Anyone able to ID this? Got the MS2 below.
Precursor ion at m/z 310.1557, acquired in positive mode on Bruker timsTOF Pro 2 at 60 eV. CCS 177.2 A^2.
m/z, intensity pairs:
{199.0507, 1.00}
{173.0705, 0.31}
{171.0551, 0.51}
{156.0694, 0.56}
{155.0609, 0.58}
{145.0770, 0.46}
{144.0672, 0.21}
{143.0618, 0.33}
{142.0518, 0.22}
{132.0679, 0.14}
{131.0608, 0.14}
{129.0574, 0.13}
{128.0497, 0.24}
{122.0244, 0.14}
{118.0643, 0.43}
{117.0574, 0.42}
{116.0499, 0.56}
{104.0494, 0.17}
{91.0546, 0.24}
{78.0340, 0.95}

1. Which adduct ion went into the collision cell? [M+H]+
2. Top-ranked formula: C18H19N3O2
3. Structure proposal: O=C(c1cccnc1Oc1cccnc1)N1CC2CCCC2C1
